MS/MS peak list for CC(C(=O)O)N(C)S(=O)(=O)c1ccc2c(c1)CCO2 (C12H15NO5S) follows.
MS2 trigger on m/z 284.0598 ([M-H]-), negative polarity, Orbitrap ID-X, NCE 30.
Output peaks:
183.012 100
212.038 23
119.050 6
63.962 3
